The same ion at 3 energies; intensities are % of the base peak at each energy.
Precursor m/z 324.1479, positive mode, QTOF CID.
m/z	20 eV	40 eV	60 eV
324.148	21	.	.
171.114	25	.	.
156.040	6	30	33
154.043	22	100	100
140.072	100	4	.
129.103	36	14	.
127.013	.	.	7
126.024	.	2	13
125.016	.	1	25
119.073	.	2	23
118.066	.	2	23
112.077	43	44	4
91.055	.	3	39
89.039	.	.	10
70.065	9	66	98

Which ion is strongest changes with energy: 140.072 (C7H10NO2+) at the low end, 154.043 (C8H9ClN+) at the high end.
1. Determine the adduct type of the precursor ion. [M+H]+
2. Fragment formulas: 171.114 C8H15N2O2+; 154.043 C8H9ClN+; 140.072 C7H10NO2+; 129.103 C6H13N2O+; 126.024 C7H7Cl+; 125.016 C7H6Cl+; 119.073 C8H9N+; 118.066 C8H8N+
3. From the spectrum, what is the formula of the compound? C16H22ClN3O2
4. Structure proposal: CNC(=O)C1CCCN1C(=O)CCNc1ccc(C)c(Cl)c1
5. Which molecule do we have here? 1-{3-[(3-chloro-4-methylphenyl)amino]propanoyl}-N-methylpyrrolidine-2-carboxamide
